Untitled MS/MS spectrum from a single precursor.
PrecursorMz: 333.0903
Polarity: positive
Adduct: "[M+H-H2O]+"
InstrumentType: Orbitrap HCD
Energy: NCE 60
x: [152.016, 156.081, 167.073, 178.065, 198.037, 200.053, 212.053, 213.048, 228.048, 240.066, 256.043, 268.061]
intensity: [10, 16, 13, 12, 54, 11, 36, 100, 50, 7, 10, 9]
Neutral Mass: 350.0936
Precursor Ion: C16H17N2O4S+
Formula: C16H18N2O5S
Rdbe: 9
Groups: ester; amide; methoxy; benzene ring; thiazole
Smiles: CCOC(=O)Cc1csc(NC(=O)COc2ccc(OC)cc2)n1
